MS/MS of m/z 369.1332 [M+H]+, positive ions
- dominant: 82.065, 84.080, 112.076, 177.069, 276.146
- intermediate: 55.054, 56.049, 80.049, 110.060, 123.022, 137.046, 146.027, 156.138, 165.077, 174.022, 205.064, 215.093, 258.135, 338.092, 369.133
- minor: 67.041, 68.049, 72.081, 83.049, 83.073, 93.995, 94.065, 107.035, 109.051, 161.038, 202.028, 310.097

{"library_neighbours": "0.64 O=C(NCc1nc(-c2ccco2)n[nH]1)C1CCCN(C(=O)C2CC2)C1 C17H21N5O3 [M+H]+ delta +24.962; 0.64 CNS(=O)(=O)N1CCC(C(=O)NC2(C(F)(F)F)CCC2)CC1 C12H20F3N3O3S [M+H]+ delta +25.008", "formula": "C14H20N6O4S", "fragments": "276.146 C13H18N5O2+; 84.080 C5H10N+; 82.065 C5H8N+", "diagnostic_ions": "84.080 = tetrahydropyridinium (piperidine type)", "smiles": "o1nc(-c2cnc(OCC)cn2)nc1C1CCN(S(=O)(=O)NC)CC1", "instrument": "Orbitrap ID-X", "collision_energy": "merged NCE 20/30/60"}
